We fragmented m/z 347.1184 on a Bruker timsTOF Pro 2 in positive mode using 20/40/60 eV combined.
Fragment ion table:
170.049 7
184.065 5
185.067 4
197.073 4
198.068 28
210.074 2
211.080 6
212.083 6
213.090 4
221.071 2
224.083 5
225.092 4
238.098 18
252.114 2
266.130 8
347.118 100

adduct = [M+H]+
precursor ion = C16H19N4O3S+
formula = C16H18N4O3S
smiles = NS(=O)(=O)CC1CCN(c2ncnc3c2oc2ccccc23)CC1
